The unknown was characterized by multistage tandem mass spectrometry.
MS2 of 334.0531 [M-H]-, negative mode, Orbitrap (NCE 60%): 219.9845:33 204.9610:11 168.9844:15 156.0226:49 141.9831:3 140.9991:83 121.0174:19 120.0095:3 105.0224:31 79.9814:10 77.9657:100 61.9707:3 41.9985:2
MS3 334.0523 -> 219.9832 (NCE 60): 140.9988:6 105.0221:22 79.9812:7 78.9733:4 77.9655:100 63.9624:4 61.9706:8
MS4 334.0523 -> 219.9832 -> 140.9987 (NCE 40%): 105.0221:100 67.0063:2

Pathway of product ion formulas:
C13H17ClNO5S- -(C6H10O2)-> C7H7ClNO3S-
Question: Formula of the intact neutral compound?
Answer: C13H18ClNO5S
Question: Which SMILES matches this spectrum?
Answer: COc1ccc(Cl)c(S(=O)(=O)NCC(C(=O)O)C(C)C)c1
